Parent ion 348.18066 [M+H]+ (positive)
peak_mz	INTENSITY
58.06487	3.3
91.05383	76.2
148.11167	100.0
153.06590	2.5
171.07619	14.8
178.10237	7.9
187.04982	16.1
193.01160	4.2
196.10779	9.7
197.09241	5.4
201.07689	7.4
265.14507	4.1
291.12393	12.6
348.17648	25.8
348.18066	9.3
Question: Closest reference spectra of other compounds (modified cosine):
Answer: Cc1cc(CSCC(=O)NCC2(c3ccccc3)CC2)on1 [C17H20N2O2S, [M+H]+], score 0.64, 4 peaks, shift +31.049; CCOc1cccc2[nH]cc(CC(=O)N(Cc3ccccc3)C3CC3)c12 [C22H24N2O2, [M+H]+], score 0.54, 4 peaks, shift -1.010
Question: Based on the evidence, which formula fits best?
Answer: C20H21N5O
Question: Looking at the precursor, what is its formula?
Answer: C20H22N5O+
Question: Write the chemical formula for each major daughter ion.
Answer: 291.12393 C17H15N4O+; 201.07689 C10H9N4O+; 148.11167 C10H14N+; 91.05383 C7H7+; 58.06487 C3H8N+
Question: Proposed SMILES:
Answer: O=C(NCc1ccnc(-n2cccn2)c1)N(Cc1ccccc1)C1CC1
Question: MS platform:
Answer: Orbitrap ID-X
Question: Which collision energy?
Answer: 20% (normalized)
